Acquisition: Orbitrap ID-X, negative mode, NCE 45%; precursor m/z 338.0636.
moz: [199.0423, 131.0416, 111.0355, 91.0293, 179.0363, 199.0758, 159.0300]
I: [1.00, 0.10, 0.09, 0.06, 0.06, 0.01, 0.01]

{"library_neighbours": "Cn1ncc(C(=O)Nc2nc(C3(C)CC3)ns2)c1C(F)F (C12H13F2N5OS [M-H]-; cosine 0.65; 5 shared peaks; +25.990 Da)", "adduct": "[M-H]-", "neutral_mass": "339.0714", "candidate_formulas": "C12H19FNO5PS (+0.9 ppm), C12H11F2N7OS (-1.5 ppm), C8H14ClF4N5O3 (-3.7 ppm); 45 CHNOPSFCl formulas within 5 ppm", "formula": "C12H11F2N7OS", "smiles": "Cn1cc(-c2nsc(NC(=O)c3ccn(CC(F)F)n3)n2)cn1"}
